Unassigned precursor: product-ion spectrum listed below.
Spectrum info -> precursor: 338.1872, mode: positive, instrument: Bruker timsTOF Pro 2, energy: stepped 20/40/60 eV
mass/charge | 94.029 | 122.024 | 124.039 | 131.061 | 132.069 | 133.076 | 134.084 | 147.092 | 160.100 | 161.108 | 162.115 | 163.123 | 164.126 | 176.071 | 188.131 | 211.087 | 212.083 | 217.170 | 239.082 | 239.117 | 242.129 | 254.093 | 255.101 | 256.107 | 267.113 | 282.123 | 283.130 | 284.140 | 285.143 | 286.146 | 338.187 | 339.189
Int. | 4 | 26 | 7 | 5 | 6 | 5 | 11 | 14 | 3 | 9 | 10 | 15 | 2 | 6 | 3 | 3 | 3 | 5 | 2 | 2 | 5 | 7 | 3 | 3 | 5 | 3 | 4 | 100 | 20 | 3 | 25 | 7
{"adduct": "[M+H]+", "formula": "C20H23N3O2", "groups": "amide; aniline nitrogen; benzene ring; pyridine", "smiles": "CCN1CCN(C(=O)c2ccc(OCC3CC3)nc2)c2ccccc21"}
